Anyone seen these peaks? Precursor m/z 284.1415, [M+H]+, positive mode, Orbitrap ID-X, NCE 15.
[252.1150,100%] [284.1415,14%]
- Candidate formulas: C15H22ClNO2 (+1.1 ppm), C8H22ClN7S (-1.3 ppm), C13H18FN3O3 (+3.5 ppm), C10H23Cl2N5 (+4.1 ppm), C13H21N3O2S (-4.3 ppm); 10 CHNOPSFCl formulas within 5 ppm
- Formula: C15H22ClNO2
- Which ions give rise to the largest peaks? 252.1150 C14H19ClNO+
- What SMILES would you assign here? CCc1cccc(C)c1N(C(=O)CCl)C(C)COC
- So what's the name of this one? Metolachlor
